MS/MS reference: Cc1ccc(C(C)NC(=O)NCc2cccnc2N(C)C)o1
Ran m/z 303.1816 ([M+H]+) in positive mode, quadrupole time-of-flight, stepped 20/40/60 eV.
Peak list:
**Big peaks [over 30%]** 92.0507, 109.0659, 123.0925, 135.0925, 178.0985
**Mid-size peaks [5 to 30%]** 79.0555, 81.0710
**Small peaks [up to 5%]** 91.0551, 94.0665, 108.0690, 195.1244, 303.1826
Ion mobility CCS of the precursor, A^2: 175.9
